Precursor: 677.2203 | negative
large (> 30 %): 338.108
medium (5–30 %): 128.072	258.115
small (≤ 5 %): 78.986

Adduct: [2M-H]-
Formula: C16H21NO5S
Smiles: CS(=O)(=O)C(Cc1ccccc1)C(=O)N1CCC(C(=O)O)CC1
Instrument: Bruker timsTOF Pro 2
Collision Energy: 40 eV
Ccs: 254.8
